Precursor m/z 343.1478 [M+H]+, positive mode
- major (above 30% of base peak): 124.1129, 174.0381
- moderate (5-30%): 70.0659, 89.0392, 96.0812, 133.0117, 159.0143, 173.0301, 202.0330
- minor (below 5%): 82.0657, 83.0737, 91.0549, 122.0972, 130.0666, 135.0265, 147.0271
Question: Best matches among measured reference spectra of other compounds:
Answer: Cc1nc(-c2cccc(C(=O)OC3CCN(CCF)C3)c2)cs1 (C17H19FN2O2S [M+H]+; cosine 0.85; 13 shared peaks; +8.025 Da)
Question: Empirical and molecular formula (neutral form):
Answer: C19H22N2O2S
Question: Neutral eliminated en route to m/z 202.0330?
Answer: C8H15NO
Question: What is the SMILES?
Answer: Cc1nc(-c2cccc(C(=O)OC3CCN4CCCC4C3)c2)cs1
Question: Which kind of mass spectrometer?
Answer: Bruker timsTOF Pro 2
Question: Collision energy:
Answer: 60 eV
Question: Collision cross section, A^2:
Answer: 185.7
